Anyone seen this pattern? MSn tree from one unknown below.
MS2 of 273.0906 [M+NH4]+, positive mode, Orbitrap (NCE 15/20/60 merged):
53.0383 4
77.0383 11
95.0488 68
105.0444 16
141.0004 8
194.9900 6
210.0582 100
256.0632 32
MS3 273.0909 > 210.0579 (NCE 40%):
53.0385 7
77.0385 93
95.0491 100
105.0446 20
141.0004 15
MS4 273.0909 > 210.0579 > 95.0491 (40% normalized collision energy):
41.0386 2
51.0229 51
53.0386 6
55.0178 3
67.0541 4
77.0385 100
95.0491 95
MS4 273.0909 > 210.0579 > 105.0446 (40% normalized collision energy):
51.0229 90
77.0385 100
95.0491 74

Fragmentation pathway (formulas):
C11H17N2O4S+ -(CH5NO2)-> C10H12NO2S+
FORMULA	C11H13NO4S
CLASS	Organic acids and derivatives > Carboxylic acids and derivatives
SMILES	O=C(O)C1CCCN1S(=O)(=O)c1ccccc1
NAME	(2R)-1-(benzenesulfonyl)pyrrolidine-2-carboxylic acid
